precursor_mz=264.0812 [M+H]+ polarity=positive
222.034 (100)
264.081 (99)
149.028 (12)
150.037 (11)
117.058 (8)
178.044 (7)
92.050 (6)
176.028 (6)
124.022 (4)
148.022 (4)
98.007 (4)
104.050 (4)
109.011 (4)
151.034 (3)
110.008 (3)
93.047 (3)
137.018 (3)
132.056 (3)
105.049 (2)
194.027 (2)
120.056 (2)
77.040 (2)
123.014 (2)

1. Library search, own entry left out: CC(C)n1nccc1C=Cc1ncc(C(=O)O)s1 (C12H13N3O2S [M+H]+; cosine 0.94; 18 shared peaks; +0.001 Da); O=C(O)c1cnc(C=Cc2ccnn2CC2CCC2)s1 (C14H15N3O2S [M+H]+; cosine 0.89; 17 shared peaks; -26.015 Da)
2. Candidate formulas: C10H7F2N7 (+3.1 ppm), C6H12F3N3O5 (+3.9 ppm), C12H13N3O2S (+4.1 ppm), C7H14ClN7S (+7.3 ppm), C6H13ClF3N5O (-8.2 ppm); 31 CHNOPSFCl formulas within 10 ppm
3. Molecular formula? C12H13N3O2S
4. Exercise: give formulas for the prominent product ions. 222.034 C9H8N3O2S+, 178.044 C8H8N3S+, 176.028 C8H6N3S+, 117.058 C8H7N+, 92.050 C6H6N+
5. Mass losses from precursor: C3H6 (propene) to 222.034
6. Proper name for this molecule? 2-[2-(1-propyl-1H-pyrazol-5-yl)ethenyl]-1,3-thiazole-5-carboxylic acid
7. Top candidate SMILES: n1cc(C(=O)O)sc1C=Cc1ccnn1CCC
8. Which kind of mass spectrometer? Bruker timsTOF Pro 2
9. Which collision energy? 20/40/60 eV combined
